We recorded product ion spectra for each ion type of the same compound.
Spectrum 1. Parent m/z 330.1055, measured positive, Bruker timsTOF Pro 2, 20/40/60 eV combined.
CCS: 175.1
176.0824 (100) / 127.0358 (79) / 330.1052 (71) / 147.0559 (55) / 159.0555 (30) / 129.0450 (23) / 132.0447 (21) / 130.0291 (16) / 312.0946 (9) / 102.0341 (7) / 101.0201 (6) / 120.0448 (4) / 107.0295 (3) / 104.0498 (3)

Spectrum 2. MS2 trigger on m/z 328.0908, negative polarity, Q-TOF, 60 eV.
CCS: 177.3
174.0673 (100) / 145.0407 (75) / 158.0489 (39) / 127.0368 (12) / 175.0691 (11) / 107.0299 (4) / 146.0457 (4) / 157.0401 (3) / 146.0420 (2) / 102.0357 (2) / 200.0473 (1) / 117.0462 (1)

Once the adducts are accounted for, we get 329.0982 from 330.1055 as [M+H]+; 329.0981 from 328.0908 as [M-H]-.
- Which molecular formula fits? C17H13F2N3O2
- Dominant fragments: from the [M-H]- precursor, 174.0673 C9H8N3O-, 158.0489 C9H6N2O-, 145.0407 C8H5N2O-, 127.0368 C7H5F2-, 107.0299 C7H4F-
- Proposed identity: 2-(3,4-difluorophenyl)-N-[(4-oxo-3,4-dihydroquinazolin-2-yl)methyl]acetamide
- Identify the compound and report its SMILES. c1cc(CC(=O)NCc2nc3ccccc3c(=O)[nH]2)cc(F)c1F
